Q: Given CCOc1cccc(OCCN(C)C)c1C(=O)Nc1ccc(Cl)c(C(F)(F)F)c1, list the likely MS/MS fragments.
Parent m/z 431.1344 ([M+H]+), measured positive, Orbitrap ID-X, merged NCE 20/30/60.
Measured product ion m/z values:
```
72.0806 | 1000
236.1287 | 75
74.0599 | 57
70.0649 | 48
44.0494 | 39
431.1350 | 35
```
